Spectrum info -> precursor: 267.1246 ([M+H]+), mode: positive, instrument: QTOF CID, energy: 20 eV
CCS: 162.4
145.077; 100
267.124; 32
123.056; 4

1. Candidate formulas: C15H14N4O (+2.1 ppm), C12H15FN4O2 (-2.2 ppm), C14H18O5 (+7.1 ppm), C12H20F2O2S (+8.0 ppm), C10H20FN2O3P (-8.4 ppm); 18 CHNOPSFCl formulas within 10 ppm
2. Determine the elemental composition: C15H14N4O
3. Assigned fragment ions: 145.077 C9H9N2+; 123.056 C6H7N2O+
4. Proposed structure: CC(NC(=O)c1ccccn1)c1nc2ccccc2[nH]1
